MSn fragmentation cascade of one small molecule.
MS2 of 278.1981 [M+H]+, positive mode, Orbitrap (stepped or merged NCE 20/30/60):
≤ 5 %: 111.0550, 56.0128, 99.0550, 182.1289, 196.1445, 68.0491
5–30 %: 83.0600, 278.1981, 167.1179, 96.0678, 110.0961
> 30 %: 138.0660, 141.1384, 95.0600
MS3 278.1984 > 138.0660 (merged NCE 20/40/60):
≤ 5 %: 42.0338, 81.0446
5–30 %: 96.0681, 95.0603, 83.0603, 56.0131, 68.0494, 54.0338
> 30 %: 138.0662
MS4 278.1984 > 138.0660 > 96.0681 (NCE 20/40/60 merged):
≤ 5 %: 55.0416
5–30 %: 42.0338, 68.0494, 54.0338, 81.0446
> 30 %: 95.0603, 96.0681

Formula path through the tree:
C14H24N5O+ -(C8H16N2)-> C6H8N3O+ -(CNO)-> C5H8N2+
Give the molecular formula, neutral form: C14H23N5O
SMILES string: CN1CC2CCCN(C(=O)NCc3cncn3C)C2C1
